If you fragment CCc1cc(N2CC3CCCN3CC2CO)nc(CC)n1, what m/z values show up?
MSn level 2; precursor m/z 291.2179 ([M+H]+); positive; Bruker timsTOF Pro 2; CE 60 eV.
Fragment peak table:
> 30 %:
80.050	96.081	108.081	121.077	122.084	137.108	152.120	164.119	176.118	178.134	190.134
5–30 %:
163.123
CCS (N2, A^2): 175.1
